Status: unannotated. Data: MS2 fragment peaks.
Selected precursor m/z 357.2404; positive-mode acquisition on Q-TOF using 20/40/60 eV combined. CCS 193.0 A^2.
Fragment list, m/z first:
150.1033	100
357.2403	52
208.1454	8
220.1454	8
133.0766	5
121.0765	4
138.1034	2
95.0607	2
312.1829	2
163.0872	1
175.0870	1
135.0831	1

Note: [M+H]+ assumed; M = 357.2404 - 1.0073 = 356.2331 Da.
Entry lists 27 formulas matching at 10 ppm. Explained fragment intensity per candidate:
C16H29FN6O2 -1.3 ppm, 99%
C19H28N6O +1.9 ppm, 99%
C17H33N4O2P -2.8 ppm, 99%
C16H32N6OS -7.6 ppm, 99%
Equal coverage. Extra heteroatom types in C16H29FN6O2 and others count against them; C19H28N6O stands (+1.9 ppm, RDBE 9).
Fragment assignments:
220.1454 C12H18N3O+, loss of C7H11N3
208.1454 C11H18N3O+, loss of C8H11N3
150.1033 C8H12N3+, loss of C11H17N3O
133.0766 C8H9N2+, loss of C11H20N4O
121.0765 C7H9N2+, loss of C12H20N4O
Observed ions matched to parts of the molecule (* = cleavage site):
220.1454 *CC1CCC(=O)N(CC)C1c1cnn(C)c1
208.1454 *C1CCC(=O)N(CC)C1c1cnn(C)c1
150.1033 *CNc1cc(C)nc(CC)n1
121.0765 *c1cc(C)nc(CC)n1
What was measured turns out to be CCc1nc(C)cc(NCC2CCC(=O)N(CC)C2c2cnn(C)c2)n1, i.e. C19H28N6O.
